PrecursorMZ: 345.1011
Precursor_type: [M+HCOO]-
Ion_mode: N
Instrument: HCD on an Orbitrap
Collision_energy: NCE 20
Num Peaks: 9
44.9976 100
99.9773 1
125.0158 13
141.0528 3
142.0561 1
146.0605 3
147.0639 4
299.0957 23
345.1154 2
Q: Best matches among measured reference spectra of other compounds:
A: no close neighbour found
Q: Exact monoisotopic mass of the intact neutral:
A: 300.1029
Q: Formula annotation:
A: C17H17ClN2O
Q: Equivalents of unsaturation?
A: 10
Q: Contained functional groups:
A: amide, benzene ring, pyridine, aryl chloride
Q: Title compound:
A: 2-(4-chlorophenyl)-N-[(5-cyclopropylpyridin-3-yl)methyl]acetamide
Q: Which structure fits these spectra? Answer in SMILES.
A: O=C(Cc1ccc(Cl)cc1)NCc1cncc(C2CC2)c1
